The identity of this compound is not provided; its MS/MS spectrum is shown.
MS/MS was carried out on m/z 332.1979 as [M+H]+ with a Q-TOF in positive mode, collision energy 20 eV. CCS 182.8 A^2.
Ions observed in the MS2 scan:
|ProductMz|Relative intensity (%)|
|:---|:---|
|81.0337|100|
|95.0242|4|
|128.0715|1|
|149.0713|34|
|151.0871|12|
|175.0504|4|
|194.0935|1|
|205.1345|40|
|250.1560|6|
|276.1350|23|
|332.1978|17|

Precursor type [M+H]+; M(neutral) = 332.1979 - 1.0073 = 331.1906 Da.
Candidate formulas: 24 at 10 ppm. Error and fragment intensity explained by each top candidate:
C11H25N9OS +1.0 ppm, 80%
C18H25N3O3 +3.1 ppm, 99%
C13H26ClN7O +5.7 ppm, 72%
C12H26N7O2P +6.2 ppm, 87%
C13H23F2N7O -7.8 ppm, 84%
Going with C18H25N3O3 here - most fragments fit it, +3.1 ppm off, RDBE 8.
So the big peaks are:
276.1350 C14H18N3O3+, loss of butene (C4H8)
250.1560 C13H20N3O2+, loss of C5H6O
205.1345 C12H17N2O+, loss of C6H9NO2
175.0504 C9H7N2O2+, loss of C9H19NO
151.0871 C8H11N2O+, loss of C10H15NO2
149.0713 C8H9N2O+, loss of C10H17NO2
95.0242 C4H3N2O+, loss of C14H23NO2
81.0337 C5H5O+, loss of C13H21N3O2
Matched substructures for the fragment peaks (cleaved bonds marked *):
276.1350 *n1cc(C(=O)N(Cc2ccco2)CC2CCCO2)cn1
250.1560 *N(CC1CCCO1)C(=O)c1cnn(C(C)(C)C)c1
151.0871 *C(=O)c1cnn(C(C)(C)C)c1
149.0713 *C(=O)c1cnn(C(C)(C)C)c1
Result: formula C18H25N3O3, SMILES CC(C)(C)n1cc(C(=O)N(Cc2ccco2)CC2CCCO2)cn1
